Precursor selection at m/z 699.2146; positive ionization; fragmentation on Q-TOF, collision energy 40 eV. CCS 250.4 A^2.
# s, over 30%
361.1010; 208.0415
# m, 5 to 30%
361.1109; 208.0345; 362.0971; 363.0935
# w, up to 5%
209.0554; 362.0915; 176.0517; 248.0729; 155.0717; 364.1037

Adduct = [2M+Na]+
Formula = C16H22N2O2S2
Precursor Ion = C32H44N4NaO4S4+
Smiles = Cc1nc(C(C)(C)NS(=O)(=O)CCc2ccccc2)sc1C
